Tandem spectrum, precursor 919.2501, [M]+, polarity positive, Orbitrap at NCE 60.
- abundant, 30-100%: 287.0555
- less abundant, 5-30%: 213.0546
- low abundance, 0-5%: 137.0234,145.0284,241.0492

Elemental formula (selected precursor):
C42H47O23+
Formula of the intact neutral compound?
C42H47O23+
Compound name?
Cyanidin 3-xylosyl(feruloylglucosyl)galactoside
Give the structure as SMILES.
COc1cc(C=CC(=O)OCC2OC(OCC3OC(Oc4cc5c(O)cc(O)cc5[o+]c4-c4ccc(O)c(O)c4)C(OC4OCC(O)C(O)C4O)C(O)C3O)C(O)C(O)C2O)ccc1O
Genus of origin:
Daucus
